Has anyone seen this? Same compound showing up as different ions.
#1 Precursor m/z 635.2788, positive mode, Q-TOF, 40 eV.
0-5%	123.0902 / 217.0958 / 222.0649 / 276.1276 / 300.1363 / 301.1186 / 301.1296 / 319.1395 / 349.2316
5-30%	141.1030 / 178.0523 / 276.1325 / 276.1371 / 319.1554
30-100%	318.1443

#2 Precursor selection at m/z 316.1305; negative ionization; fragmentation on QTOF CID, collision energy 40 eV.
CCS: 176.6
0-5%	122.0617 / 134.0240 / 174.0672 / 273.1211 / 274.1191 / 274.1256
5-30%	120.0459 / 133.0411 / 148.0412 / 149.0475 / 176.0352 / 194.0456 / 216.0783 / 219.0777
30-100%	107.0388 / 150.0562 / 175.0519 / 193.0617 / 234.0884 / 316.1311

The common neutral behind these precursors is 317.1358 from 635.2788 as [2M+H]+; 317.1378 from 316.1305 as [M-H]-.
FORMULA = C16H19N3O4
FRAGMENTS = from the [M-H]- precursor, 234.0884 C11H12N3O3-, 193.0617 C9H9N2O3-, 175.0519 C9H7N2O2-, 150.0562 C8H8NO2-, 107.0388 C6H5NO-
SMILES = CC(=O)Nc1ccc(O)c(C(=O)N2C3CCC2CC(=O)NC3)c1
NAME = N-(4-hydroxy-3-{4-oxo-3,9-diazabicyclo[4.2.1]nonane-9-carbonyl}phenyl)acetamide
